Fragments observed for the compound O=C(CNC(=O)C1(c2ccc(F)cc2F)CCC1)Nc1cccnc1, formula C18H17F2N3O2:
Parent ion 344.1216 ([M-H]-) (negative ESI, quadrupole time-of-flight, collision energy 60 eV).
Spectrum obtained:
(148.057 1000)
(162.036 702) [C9H5FNO-]
(146.042 359)
(93.046 338) [C5H5N2-]
(176.052 217) [C10H7FNO-]
(175.044 186) [C10H6FNO-]
(134.042 177)
(126.036 127)
(174.036 80) [C10H5FNO-]
(114.034 36)
(142.031 32)
(132.057 29) [C7H6N3-]
(121.046 29) [C8H6F-]
(128.052 28)
(119.030 26) [C8H4F-]
(149.040 23) [C9H6FO-]
